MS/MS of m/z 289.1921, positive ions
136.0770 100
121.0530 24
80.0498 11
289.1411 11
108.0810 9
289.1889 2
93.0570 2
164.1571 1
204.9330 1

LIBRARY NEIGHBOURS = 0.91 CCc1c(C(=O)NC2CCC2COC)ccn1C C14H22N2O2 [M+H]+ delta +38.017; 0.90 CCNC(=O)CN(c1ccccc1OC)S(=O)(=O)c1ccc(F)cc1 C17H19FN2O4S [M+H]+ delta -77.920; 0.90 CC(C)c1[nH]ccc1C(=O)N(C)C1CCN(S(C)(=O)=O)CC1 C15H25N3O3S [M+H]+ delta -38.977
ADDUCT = [M+H-NH3]+
NEUTRAL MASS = 305.2103
CANDIDATE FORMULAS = C14H28FN3O3 (-0.3 ppm), C15H32NO3P (-2.0 ppm), C16H32ClNO2 (-2.6 ppm), C17H27N3O2 (+3.4 ppm), C10H24FN9O (+8.5 ppm); 10 CHNOPSFCl formulas within 10 ppm
FORMULA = C17H27N3O2
FRAGMENTS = 136.0770 C8H10NO+, 121.0530 C7H7NO+, 108.0810 C7H10N+, 80.0498 C5H6N+
NAME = 3-cyclohexyl-3-{[2-(propan-2-yl)-1H-pyrrol-3-yl]formamido}propanamide
SMILES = CC(C)c1[nH]ccc1C(=O)NC(CC(N)=O)C1CCCCC1
INSTRUMENT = Bruker timsTOF Pro 2
COLLISION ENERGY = stepped 20/40/60 eV
CCS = 171.6
